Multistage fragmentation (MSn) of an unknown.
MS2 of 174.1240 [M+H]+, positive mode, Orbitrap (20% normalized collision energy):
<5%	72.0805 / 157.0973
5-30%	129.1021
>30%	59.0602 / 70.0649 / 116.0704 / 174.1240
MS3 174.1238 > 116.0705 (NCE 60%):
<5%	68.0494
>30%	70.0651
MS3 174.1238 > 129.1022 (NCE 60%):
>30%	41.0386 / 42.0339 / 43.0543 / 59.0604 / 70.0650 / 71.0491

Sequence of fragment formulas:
C7H16N3O2+ -(C2H6N2)-> C5H10NO2+
C7H16N3O2+ -(CH3NO)-> C6H13N2O+
1. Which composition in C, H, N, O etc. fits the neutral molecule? C7H15N3O2
2. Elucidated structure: CC(N)=NCCCC(N)C(=O)O
3. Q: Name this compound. N5-(1-Iminoethyl)ornithine
